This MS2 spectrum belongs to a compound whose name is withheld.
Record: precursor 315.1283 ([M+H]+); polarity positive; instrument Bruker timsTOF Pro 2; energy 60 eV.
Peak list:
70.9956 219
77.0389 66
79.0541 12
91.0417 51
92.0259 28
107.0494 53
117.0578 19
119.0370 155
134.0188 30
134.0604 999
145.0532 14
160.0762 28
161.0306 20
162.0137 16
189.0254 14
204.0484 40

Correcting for [M+H]+, the parent compound comes out at 315.1283 - 1.0073 = 314.1210 Da.
Taking C16H18N4OS from the 45 candidates at 10 ppm (+2.8 ppm error, RDBE 10).
Subformula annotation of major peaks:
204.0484 C11H10NOS+, loss of C5H9N3
107.0494 C7H7O+, loss of C9H12N4S
77.0389 C6H5+, loss of C10H14N4OS; phenyl
For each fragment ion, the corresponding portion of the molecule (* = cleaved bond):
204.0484 *Cc1csc(-c2cccc(OC)c2)n1
107.0494 *c1cccc(OC)c1
77.0389 *c1cccc(*)c1
Formula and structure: C16H18N4OS; c1cnn(CCNCc2csc(-c3cccc(OC)c3)n2)c1
